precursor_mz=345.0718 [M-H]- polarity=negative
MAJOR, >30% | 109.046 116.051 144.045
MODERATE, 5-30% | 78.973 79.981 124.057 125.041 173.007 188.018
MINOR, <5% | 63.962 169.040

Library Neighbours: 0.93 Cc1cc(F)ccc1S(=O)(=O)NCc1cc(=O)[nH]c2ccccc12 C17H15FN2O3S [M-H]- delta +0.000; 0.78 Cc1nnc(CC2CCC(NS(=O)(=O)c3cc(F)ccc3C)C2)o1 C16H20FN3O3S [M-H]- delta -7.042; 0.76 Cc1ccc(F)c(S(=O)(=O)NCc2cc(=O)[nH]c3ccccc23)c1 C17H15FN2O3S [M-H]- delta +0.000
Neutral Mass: 346.0787
Formula: C17H15FN2O3S
Fragments: 144.045 C9H6NO-, 116.051 C8H6N-, 109.046 C7H6F-, 79.981 H2NO2S-, 78.973 HNO2S-
Smiles: Cc1cc(S(=O)(=O)NCc2cc(=O)[nH]c3ccccc23)ccc1F
Instrument: Bruker timsTOF Pro 2
Collision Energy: 60 eV
Ccs: 174.8
